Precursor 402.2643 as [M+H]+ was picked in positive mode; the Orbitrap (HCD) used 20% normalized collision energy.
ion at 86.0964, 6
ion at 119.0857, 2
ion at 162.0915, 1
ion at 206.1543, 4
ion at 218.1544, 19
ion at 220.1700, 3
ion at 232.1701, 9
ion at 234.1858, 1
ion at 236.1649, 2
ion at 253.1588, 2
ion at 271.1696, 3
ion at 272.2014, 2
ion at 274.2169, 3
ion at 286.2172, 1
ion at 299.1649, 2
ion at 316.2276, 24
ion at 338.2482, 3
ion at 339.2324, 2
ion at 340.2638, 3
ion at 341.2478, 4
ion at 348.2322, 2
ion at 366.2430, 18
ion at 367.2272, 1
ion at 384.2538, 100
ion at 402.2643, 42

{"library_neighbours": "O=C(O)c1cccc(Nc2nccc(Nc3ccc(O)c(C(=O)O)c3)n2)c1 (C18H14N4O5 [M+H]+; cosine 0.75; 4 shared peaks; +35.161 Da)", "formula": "C24H35NO4", "smiles": "CC1=CC2C=C(C)C(C)C3C(CC(C)C)NC(=O)C23OC(=O)C=CCC(O)CC1"}
